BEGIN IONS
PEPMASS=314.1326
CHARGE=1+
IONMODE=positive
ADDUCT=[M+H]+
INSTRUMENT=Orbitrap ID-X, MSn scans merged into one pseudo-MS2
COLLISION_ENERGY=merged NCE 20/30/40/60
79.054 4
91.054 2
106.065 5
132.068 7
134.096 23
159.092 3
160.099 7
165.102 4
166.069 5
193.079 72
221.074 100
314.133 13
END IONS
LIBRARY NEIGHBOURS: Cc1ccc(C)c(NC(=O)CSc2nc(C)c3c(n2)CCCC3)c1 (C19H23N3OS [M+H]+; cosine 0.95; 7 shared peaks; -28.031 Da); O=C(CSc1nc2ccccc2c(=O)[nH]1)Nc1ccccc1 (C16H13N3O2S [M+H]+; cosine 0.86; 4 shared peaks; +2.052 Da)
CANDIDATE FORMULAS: C17H19N3OS (+1.4 ppm), C16H21ClFNO2 (+2.7 ppm), C15H21FNO3P (+3.2 ppm), C9H23N5O3S2 (+3.5 ppm), C16H24ClNOS (-4.4 ppm); 16 CHNOPSFCl formulas within 5 ppm
FORMULA: C17H19N3OS
SMILES: c1(NC(=O)CSc2nc(C)c3c(n2)CCCC3)ccccc1
